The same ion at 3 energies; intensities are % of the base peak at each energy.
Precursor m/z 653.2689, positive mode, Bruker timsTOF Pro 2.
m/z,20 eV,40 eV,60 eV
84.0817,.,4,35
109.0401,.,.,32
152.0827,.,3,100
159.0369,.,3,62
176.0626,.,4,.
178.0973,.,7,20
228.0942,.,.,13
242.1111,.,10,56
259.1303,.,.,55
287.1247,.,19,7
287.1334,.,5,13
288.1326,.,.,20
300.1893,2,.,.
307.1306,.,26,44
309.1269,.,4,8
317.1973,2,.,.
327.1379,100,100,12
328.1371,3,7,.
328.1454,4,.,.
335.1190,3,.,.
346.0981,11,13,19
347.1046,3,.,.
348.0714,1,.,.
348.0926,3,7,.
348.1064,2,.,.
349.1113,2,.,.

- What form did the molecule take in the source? [2M+H]+
- Annotate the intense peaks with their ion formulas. 259.1303 C12H15N6O+; 228.0942 C10H12F2N3O+; 178.0973 C9H12N3O+; 159.0369 C6H5F2N2O+; 109.0401 C5H5N2O+; 84.0817 C5H10N+
- Empirical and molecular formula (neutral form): C13H16F2N6O2
- Suggested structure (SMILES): Cc1cc(C(=O)N2CCCCC2c2nc(=O)[nH][nH]2)nn1C(F)F
- What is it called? 5-{1-[1-(difluoromethyl)-5-methyl-1H-pyrazole-3-carbonyl]piperidin-2-yl}-2,3-dihydro-1H-1,2,4-triazol-3-one
